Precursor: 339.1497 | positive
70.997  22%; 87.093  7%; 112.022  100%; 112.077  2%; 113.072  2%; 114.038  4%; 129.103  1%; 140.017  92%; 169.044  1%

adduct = [M+H]+
neutral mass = 338.1413
formula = C15H22N4O3S
precursor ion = C15H23N4O3S+
smiles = CC(=O)N1CCN(C(=O)CCNC(=O)c2sc(C)nc2C)CC1
name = N-[3-(4-acetylpiperazin-1-yl)-3-oxopropyl]-2,4-dimethyl-1,3-thiazole-5-carboxamide
instrument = Bruker timsTOF Pro 2
collision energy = 60 eV
ccs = 180.0
